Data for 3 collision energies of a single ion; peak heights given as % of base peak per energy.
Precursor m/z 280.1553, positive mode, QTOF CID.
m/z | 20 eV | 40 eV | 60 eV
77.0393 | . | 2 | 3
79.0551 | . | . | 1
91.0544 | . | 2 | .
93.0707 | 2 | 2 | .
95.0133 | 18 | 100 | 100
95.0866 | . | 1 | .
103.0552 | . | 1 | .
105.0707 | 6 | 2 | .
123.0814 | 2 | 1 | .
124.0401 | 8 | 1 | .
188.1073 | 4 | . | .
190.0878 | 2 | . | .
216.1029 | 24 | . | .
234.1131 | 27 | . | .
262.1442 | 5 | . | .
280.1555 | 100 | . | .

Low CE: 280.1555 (C15H22NO4+) most intense. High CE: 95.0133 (C5H3O2+) most intense.
{"adduct": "[M+H]+", "fragments": "234.1131 C13H16NO3+; 216.1029 C13H14NO2+; 95.0133 C5H3O2+", "formula": "C15H21NO4", "name": "3-ethoxy-7-(furan-2-carbonyl)-7-azaspiro[3.5]nonan-1-ol", "smiles": "CCOC1CC(O)C12CCN(C(=O)c1ccco1)CC2"}
